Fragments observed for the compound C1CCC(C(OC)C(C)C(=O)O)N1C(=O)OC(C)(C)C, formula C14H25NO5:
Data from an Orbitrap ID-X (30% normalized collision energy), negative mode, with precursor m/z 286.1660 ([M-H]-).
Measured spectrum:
- 286.1651:1000 C14H24NO5-
- 136.0760:811 C8H10NO-
- 186.1126:773 C9H16NO3-
- 180.0657:652 C9H10NO3-
- 41.9980:582 CNO-
- 154.0865:557 C8H12NO2-
- 123.0445:406 C7H7O2-
- 73.0652:247 C4H9O-
- 110.0967:107 C7H12N-
- 108.0812:93 C7H10N-
- 57.0340:83 C3H5O-
- 75.0083:30
